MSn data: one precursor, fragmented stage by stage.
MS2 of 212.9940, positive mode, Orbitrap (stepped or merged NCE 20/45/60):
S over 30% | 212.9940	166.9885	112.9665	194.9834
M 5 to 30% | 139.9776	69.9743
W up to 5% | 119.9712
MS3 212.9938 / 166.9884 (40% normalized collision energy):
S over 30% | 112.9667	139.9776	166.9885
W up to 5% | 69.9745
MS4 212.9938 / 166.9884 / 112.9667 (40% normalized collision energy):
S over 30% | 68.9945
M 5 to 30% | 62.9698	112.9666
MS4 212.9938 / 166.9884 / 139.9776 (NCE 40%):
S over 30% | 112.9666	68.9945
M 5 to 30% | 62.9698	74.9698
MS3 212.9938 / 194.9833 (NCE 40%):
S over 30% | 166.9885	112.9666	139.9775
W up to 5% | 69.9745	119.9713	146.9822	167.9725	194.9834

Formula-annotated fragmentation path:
C5H4F3N2O2S+, minus CH2O2 gives C4H2F3N2S+, minus C2H2N2 gives C2F3S+
C5H4F3N2O2S+, minus CH2O2 gives C4H2F3N2S+, minus CHN gives C3HF3NS+
C5H4F3N2O2S+, minus H2O gives C5H2F3N2OS+
Adduct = [M+H]+
Formula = C5H3F3N2O2S
Smiles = Nc1nc(C(=O)O)c(C(F)(F)F)s1
